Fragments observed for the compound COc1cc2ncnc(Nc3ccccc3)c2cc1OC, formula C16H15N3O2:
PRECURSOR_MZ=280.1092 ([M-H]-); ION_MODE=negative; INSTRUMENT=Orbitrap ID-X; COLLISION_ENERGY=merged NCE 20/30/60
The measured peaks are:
strong (>30%): 222.067 [C13H8N3O-] 250.061 [C14H8N3O2-] 265.085 [C15H11N3O2-] 280.108 [C16H14N3O2-]
medium (5-30%): 167.061 194.072 221.059 [C13H7N3O-] 234.067 [C14H8N3O-] 236.082 [C14H10N3O-] 264.077 [C15H10N3O2-]
weak (<5%): 204.056 [C13H6N3-] 249.054 [C14H7N3O2-]
